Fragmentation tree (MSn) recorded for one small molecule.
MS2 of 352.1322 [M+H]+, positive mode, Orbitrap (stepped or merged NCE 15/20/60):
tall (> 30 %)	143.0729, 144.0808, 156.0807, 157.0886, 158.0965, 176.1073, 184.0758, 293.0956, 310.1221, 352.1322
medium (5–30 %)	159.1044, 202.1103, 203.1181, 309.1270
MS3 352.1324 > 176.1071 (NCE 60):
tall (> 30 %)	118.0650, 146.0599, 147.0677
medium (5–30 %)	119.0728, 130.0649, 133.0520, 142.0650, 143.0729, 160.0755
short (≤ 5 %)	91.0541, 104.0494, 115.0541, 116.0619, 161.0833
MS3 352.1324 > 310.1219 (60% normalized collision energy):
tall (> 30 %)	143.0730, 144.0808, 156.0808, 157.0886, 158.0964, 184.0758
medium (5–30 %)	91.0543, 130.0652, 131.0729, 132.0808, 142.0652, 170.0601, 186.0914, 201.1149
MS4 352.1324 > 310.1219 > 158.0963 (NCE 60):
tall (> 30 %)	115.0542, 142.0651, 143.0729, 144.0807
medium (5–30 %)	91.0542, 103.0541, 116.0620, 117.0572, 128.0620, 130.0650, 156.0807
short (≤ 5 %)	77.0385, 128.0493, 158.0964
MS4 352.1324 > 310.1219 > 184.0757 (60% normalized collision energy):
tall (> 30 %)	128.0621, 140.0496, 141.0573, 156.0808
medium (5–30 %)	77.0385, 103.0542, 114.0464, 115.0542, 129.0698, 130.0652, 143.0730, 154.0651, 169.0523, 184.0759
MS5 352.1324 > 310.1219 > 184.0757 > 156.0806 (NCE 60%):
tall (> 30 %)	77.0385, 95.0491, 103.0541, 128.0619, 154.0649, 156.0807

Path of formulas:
C16H22N3O4S+ -(C2H2O)-> C14H20N3O3S+ -(C3H8N2O3S)-> C11H12N+
C16H22N3O4S+ -(C2H2O)-> C14H20N3O3S+ -(C2H10N2O2S)-> C12H10NO+ -(CO)-> C11H10N+
Question: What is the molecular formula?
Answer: C16H21N3O4S
Question: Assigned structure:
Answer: CCNS(=O)(=O)c1cc(-c2c(CC)noc2NC(C)=O)ccc1C
Question: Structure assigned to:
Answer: N-{3-ETHYL-4-[3-(ETHYLSULFAMOYL)-4-METHYLPHENYL]-1,2-OXAZOL-5-YL}ACETAMIDE
